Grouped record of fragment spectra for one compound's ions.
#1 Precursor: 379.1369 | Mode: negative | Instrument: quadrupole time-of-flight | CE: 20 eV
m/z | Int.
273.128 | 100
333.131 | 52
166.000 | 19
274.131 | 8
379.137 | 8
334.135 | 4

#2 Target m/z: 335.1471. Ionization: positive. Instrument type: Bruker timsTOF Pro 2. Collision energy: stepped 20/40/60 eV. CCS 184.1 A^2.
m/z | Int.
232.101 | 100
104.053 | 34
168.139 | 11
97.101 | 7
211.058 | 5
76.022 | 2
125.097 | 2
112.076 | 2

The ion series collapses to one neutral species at 334.1387 from 379.1369 as [M+HCOO]-, 334.1398 from 335.1471 as [M+H]+.
1. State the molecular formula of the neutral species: C14H26N2O3S2
2. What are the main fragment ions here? from the [M+H]+ precursor, 232.101 C10H18NO3S+, 168.139 C10H18NO+, 104.053 C4H10NS+, 97.101 C7H13+
3. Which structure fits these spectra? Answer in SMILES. CC1(C)CC(CC(=O)NCCS(=O)(=O)N2CCSCC2)C1
